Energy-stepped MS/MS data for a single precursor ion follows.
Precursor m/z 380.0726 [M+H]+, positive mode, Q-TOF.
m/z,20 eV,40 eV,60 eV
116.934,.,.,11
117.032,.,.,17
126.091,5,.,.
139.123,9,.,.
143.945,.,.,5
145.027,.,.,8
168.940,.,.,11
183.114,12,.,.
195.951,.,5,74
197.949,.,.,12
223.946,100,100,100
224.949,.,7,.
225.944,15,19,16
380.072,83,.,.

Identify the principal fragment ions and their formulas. 223.946 C7H3BrN3O+; 195.951 C6H3BrN3+; 183.114 C9H15N2O2+. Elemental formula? C15H18BrN5O2. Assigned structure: CNC(=O)CC1CCN(C(=O)c2cnn3cc(Br)cnc23)CC1.
